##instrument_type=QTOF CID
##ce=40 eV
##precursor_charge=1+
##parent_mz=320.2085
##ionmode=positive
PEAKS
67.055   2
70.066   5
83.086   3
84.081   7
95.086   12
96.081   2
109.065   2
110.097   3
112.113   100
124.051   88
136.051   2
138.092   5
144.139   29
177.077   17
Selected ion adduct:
[M+H]+
Formula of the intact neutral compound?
C16H25N5O2
Tentative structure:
COCCC1CCN(C(=O)Nc2cc(C)n(CCC#N)n2)CC1
